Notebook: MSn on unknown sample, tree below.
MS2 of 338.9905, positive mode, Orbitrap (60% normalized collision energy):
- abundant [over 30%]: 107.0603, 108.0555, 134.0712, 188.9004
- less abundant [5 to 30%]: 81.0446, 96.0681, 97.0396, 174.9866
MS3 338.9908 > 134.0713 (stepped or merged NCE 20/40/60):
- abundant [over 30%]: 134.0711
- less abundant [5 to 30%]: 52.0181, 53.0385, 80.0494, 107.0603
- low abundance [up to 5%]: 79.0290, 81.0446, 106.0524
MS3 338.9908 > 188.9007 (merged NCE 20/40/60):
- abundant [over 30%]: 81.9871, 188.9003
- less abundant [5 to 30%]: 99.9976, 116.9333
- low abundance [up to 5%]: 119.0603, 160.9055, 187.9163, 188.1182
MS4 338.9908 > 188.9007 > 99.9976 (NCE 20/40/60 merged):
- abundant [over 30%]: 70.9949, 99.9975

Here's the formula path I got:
C12H12BrN4OS+ -(C5H4BrNOS)-> C7H8N3+
C12H12BrN4OS+ -(C7H10N4)-> C5H2BrOS+
{"adduct": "[M+H]+", "formula": "C12H11BrN4OS", "smiles": "C1C(NC(=O)c2cc(Br)cs2)CN1c1cnccn1", "name": "4-bromo-N-[1-(pyrazin-2-yl)azetidin-3-yl]thiophene-2-carboxamide"}
